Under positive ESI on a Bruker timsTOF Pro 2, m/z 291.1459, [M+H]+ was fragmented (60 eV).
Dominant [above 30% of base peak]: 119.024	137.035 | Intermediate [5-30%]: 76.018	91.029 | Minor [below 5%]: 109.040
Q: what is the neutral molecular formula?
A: C14H18N4O3
Q: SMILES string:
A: CCOc1ccc(NC(=O)N(C)c2c(C)noc2C)cn1
